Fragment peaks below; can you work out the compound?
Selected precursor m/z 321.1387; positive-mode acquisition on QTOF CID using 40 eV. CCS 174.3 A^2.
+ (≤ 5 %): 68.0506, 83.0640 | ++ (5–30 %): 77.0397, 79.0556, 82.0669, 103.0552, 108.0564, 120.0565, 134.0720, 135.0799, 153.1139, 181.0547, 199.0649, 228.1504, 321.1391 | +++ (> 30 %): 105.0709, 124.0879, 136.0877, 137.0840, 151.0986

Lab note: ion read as [M+H]+, so M = 321.1387 - 1.0073 = 320.1314 Da.
Elemental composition C15H20N4O2S (+2.3 ppm, RDBE 8), picked from 50 formulas within 10 ppm.
Candidate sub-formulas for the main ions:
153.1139 C7H13N4+, loss of C8H8O2S
151.0986 C7H11N4+, loss of C8H10O2S
136.0877 C7H10N3+, loss of C8H11NO2S
124.0879 C6H10N3+, loss of C9H11NO2S
105.0709 C8H9+, loss of C7H12N4O2S
Interpreted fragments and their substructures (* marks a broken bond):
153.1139 *NCc1nnc(C2CC2)n1C
151.0986 *NCc1nnc(C2CC2)n1C
136.0877 *Cc1nnc(C2CC2)n1C
124.0879 *c1nnc(C2CC2)n1C
Taken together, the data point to Cn1c(CNS(=O)(=O)CCc2ccccc2)nnc1C1CC1 (C15H20N4O2S).
